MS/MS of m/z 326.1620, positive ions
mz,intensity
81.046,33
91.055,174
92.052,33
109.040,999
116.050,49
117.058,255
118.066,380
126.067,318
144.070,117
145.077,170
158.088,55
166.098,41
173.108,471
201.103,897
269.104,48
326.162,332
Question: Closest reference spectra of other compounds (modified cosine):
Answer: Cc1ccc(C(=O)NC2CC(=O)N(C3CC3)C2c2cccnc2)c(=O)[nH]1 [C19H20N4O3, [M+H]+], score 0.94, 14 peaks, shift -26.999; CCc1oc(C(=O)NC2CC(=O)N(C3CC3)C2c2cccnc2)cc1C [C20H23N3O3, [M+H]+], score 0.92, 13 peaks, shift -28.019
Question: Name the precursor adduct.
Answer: [M+H]+
Question: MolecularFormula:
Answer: C17H19N5O2
Question: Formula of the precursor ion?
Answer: C17H20N5O2+
Question: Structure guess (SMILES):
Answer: Cn1cnc(C(=O)NC2CC(=O)N(C3CC3)C2c2cccnc2)c1
Question: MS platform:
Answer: Bruker timsTOF Pro 2
Question: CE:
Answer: stepped 20/40/60 eV
Question: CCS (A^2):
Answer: 184.4
